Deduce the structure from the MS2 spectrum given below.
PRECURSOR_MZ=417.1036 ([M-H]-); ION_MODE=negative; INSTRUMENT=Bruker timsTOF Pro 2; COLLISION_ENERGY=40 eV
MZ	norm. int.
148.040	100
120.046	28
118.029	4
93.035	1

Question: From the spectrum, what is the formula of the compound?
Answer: C22H18N4O3S
Question: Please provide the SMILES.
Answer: O=C(CCN1C(=O)COc2ccccc21)Nc1ccc(-c2cn3ccsc3n2)cc1
